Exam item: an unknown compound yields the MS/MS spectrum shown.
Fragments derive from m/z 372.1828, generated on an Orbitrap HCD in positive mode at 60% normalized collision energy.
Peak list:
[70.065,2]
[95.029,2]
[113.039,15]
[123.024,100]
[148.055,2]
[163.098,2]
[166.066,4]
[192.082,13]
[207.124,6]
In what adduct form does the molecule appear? [M+H]+. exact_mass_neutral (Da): 371.1758. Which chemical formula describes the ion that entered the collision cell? C19H23FN5O2+. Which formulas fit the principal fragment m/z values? 207.124 C10H15N4O+; 192.082 C11H11FNO+; 166.066 C9H9FNO+; 123.024 C7H4FO+. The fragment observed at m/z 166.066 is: C9H9FNO+. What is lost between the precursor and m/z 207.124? C9H8FNO. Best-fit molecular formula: C19H22FN5O2. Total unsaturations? 11. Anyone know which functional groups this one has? amide; aniline nitrogen; benzene ring; piperazine; morpholine; pyrimidine; aryl fluoride. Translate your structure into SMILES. O=C(c1cccc(F)c1)N1CCN(c2cc(N3CCOCC3)ncn2)CC1.
